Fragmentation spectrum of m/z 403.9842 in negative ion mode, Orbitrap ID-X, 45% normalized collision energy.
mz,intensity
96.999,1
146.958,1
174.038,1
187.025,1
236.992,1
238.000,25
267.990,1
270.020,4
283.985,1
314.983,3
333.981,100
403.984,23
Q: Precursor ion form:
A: [M-H]-
Q: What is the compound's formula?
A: C13H9F6NO3S2
Q: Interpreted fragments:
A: 238.000 C10H8NO2S2-
Q: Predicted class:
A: Benzene and substituted derivatives / Sulfanilides
Q: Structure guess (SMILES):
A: O=S(=O)(Nc1ccc(C(O)(C(F)(F)F)C(F)(F)F)cc1)c1cccs1
